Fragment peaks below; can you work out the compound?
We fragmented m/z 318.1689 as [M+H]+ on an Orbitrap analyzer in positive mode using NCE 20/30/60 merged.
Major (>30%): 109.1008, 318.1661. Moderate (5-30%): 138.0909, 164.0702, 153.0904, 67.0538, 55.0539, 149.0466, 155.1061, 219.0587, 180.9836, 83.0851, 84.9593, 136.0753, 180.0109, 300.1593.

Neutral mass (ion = [M+H]+): 318.1689 - 1.0073 = 317.1616 Da.
Only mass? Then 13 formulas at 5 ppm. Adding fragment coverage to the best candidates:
C12H24N5O3P -0.2 ppm, 85%
C11H20FN7O3 +1.4 ppm, 85%
C18H23NO4 -3.4 ppm, 88%
C18H23NO4 accounts for the largest share of fragment intensity and is selected (-3.4 ppm, RDBE 8).
Fragment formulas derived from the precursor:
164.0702 C9H10NO2+, loss of C9H14O2
155.1061 C9H15O2+, loss of C9H9NO2
153.0904 C9H13O2+, loss of C9H11NO2
149.0466 C8H7NO2+, loss of C10H17O2
138.0909 C8H12NO+, loss of C10H12O3
109.1008 C8H13+, loss of C10H11NO4
83.0851 C6H11+, loss of C12H13NO4
67.0538 C5H7+, loss of C13H17NO4
55.0539 C4H7+, loss of C14H17NO4
Bond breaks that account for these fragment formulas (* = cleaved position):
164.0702 *C(=O)Nc1cc(C)ccc1OC
155.1061 *C12CCC(C)(C(=O)O1)C2(C)C
153.0904 *C12CCC(C)(C(=O)O1)C2(C)C
138.0909 *Nc1cc(C)ccc1OC
We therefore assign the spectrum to CC12CCC(C(=O)Nc3cc(C)ccc3OC)(OC1=O)C2(C)C, a compound of formula C18H23NO4.
